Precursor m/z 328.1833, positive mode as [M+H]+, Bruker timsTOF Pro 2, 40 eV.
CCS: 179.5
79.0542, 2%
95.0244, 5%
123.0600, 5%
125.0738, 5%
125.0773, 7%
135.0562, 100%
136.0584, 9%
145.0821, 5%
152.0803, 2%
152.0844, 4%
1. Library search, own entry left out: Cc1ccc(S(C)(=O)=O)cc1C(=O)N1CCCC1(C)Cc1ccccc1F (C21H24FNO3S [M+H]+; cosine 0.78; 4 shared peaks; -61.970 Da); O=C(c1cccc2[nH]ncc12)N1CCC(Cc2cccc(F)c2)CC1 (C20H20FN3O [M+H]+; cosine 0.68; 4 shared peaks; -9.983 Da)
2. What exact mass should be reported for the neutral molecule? 327.1758
3. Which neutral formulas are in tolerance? C16H23F2N3O2 (+0.6 ppm), C17H27FNO2P (-1.0 ppm), C14H25N5O2S (+9.6 ppm); 29 CHNOPSFCl formulas within 10 ppm
4. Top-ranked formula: C16H23F2N3O2
5. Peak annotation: 145.0821 C8H11F2+, 123.0600 C8H8F+, 95.0244 C4H3N2O+
6. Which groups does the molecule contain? amide, methoxy, pyrazole
7. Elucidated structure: COC1(CNC(=O)c2cnn(C3CC3)c2)CCC(C(F)F)CC1
